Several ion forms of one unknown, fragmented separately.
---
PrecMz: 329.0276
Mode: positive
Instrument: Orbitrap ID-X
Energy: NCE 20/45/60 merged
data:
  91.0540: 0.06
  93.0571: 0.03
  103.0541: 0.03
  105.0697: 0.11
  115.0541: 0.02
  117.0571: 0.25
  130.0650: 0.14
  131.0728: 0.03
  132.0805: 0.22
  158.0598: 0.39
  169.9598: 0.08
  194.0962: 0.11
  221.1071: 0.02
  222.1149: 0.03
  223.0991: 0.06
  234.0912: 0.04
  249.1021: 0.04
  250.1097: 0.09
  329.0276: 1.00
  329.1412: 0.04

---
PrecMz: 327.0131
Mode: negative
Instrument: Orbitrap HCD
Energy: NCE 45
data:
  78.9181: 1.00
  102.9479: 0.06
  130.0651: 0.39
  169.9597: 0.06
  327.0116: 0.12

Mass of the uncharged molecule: 328.0203 from 329.0276 as [M+H]+; 328.0204 from 327.0131 as [M-H]-.
Formula: C16H13BrN2O
Fragments: from the [M+H]+ precursor, 194.0962 C14H12N+; 158.0598 C10H8NO+; 132.0805 C9H10N+; 130.0650 C9H8N+; 117.0571 C8H7N+
Smiles: Cc1ccc(C2C=NN(c3ccc(Br)cc3)C2=O)cc1
